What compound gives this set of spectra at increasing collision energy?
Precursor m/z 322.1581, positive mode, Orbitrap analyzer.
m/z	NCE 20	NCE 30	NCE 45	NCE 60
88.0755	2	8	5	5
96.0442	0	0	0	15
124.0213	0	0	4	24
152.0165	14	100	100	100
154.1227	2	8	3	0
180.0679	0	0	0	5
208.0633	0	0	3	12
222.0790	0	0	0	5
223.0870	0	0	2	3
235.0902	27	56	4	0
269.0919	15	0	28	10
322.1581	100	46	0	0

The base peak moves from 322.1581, C16H24N3O2S+, at the lowest energy to 152.0165, C7H6NOS+, at the highest.
What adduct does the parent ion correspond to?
[M+H]+
Which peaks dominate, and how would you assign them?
235.0902 C12H15N2OS+; 152.0165 C7H6NOS+; 124.0213 C6H6NS+; 96.0442 C5H6NO+
Best-fit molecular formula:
C16H23N3O2S
Give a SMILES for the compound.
CSc1ncccc1C(=O)NCC1(N2CCOCC2)CCC1
